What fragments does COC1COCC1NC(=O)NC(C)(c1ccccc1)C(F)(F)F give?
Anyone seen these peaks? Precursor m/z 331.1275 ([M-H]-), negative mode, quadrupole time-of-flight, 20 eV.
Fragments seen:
MZ: 68.9966 118.0657 142.0506 158.0821 229.0984 261.1249 331.1282
rel. int.: 0.030 0.471 0.029 0.053 0.025 1.000 0.407
assignment: [CF3-] [C8H8N-] [C6H8NO3-] - [C13H13N2O2-] [C14H17N2O3-] [C15H18F3N2O3-]
